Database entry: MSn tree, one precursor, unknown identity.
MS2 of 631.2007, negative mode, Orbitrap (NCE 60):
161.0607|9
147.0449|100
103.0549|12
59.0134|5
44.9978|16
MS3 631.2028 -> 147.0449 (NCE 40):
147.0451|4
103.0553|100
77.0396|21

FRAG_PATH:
C31H35O14- -(C22H28O12)-> C9H7O2-
1. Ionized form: [M+HCOO]-
2. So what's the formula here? C30H34O12
3. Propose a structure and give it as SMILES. CC1OC(OCC2OC(OC(=O)C=Cc3ccccc3)C(O)C(O)C2O)C(OC(=O)C=Cc2ccccc2)C(O)C1O
